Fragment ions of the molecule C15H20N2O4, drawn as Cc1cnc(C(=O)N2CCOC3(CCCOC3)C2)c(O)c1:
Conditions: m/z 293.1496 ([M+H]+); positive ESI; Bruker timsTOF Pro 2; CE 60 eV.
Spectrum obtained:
74.0611 5 C3H8NO+
77.0399 6 C6H5+
79.0549 7 C6H7+
80.0504 35 C5H6N+
94.0660 7 C6H8N+
96.0818 5 C6H10N+
97.0655 12 C6H9O+
108.0451 100 C6H6NO+
114.0924 5 C6H12NO+
126.0556 4 C6H8NO2+
135.0556 7 C7H7N2O+
136.0397 3 C7H6NO2+
Collision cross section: 160.6
